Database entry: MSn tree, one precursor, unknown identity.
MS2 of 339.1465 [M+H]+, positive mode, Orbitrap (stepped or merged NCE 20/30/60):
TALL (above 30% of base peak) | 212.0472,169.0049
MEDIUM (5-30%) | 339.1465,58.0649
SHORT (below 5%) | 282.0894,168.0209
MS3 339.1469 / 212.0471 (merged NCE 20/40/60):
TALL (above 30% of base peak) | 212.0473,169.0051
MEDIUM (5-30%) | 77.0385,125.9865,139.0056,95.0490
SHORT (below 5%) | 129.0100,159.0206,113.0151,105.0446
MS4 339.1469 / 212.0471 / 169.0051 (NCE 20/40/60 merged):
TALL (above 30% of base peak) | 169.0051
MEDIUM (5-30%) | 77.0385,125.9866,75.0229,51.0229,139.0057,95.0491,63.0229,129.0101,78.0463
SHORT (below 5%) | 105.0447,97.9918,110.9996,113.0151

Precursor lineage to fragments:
C17H24ClN2O3+, minus C7H13NO gives C10H11ClNO2+, minus C2H5N gives C8H6ClO2+
1. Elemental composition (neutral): C17H23ClN2O3
2. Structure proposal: CCN1CCC2(CC1)OCCN2C(=O)c1ccc(OC)c(Cl)c1
